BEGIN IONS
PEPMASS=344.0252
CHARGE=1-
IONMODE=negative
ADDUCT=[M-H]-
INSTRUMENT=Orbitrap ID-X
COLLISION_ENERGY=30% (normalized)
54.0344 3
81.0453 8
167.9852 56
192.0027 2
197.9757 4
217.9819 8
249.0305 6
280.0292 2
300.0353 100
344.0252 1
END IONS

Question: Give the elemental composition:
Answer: C13H10ClF2N3O4
Question: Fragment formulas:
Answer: 300.0353 C12H9ClF2N3O2-, 197.9757 C8H2ClFNO2-, 167.9852 C7H3ClNO2-, 81.0453 C4H5N2-
Question: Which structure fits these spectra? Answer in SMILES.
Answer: Cn1ncc(C(=O)O)c1C(=O)Nc1ccc(OC(F)F)c(Cl)c1
